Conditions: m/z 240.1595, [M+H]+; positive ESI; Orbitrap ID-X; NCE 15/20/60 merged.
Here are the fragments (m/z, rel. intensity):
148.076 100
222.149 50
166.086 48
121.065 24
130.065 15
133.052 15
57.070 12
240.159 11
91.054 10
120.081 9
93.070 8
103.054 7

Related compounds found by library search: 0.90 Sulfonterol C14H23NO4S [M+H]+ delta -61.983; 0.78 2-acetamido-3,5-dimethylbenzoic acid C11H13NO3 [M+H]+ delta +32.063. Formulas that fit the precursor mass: C13H21NO3 (+0.3 ppm), C11H23F2NS (+1.2 ppm), C8H22ClN5O (+3.9 ppm), C7H22N5O2P (+4.6 ppm); 6 CHNOPSFCl formulas within 5 ppm. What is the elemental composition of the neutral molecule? C13H21NO3. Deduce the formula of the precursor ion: C13H22NO3+. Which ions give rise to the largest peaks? 222.149 C13H20NO2+; 166.086 C9H12NO2+; 148.076 C9H10NO+. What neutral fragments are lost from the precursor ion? H2O (water) to 222.149. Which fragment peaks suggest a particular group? 91.054 = benzyl/tropylium; 57.070 = butyl cation. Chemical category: Benzenoids > Benzene and substituted derivatives > Benzyl alcohols. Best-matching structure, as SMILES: CC(C)(C)NCC(O)c1ccc(O)c(CO)c1. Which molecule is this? Salbutamol.
